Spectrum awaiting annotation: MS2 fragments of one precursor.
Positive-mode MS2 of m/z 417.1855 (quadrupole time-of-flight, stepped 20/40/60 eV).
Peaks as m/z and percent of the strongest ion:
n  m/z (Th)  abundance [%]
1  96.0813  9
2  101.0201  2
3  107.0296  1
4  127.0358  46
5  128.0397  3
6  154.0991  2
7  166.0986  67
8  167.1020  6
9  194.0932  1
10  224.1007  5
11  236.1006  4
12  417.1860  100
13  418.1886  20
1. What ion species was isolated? [M+H]+
2. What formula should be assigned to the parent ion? C20H23F2N6O2+
3. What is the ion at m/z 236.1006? C12H12F2N3+
4. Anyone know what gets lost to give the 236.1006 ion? C8H11N3O2
5. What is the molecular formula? C20H22F2N6O2
6. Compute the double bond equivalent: 12
7. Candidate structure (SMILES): c1(NC(=O)Cn2nc3n(c2=O)CCCCC3)c(C)cnn1Cc1cc(F)ccc1F
